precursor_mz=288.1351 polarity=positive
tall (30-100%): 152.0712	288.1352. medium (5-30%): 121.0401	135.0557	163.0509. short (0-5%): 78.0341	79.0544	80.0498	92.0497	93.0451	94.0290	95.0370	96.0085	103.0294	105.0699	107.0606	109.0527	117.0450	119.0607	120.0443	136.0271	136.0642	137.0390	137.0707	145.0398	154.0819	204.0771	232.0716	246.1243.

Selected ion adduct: [M+H]+
Computed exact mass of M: 287.1270
Formula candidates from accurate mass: C7H19ClFN7O2 (+1.9 ppm), C15H17N3O3 (+2.9 ppm), C13H19F2N3S (+3.7 ppm), C15H20ClF2N (+9.0 ppm); 28 CHNOPSFCl formulas within 10 ppm
Determine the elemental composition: C15H17N3O3
Label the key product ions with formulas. 163.0509 C8H7N2O2+, 152.0712 C8H10NO2+, 121.0401 C6H5N2O+
Suggested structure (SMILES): CC(C)(C)c1cc(C(=O)N2CCOc3ncccc32)no1
Instrument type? Bruker timsTOF Pro 2
Collision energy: 20/40/60 eV combined
CCS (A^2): 171.8
